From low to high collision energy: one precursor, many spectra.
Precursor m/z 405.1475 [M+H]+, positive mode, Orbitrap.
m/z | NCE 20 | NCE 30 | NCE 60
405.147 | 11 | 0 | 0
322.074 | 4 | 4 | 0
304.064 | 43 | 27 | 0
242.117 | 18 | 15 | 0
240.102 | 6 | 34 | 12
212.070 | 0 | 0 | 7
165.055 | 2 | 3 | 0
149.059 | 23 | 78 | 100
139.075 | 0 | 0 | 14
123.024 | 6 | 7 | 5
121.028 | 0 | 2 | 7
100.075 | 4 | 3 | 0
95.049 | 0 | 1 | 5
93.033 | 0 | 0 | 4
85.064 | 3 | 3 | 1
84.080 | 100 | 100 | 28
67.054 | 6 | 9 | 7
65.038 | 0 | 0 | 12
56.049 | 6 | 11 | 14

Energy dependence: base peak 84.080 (C5H10N+) at low CE -> 149.059 (C9H9O2+) at high CE.
Assigned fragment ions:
304.064 C15H14NO4S+; 242.117 C15H16NO2+; 240.102 C15H14NO2+; 149.059 C9H9O2+; 84.080 C5H10N+; 65.038 C5H5+; 56.049 C3H6N+
Top-ranked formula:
C20H24N2O5S
Which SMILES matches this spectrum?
CCOc1cccc(C(=O)Nc2ccc(S(=O)(=O)NCC3CCCO3)cc2)c1
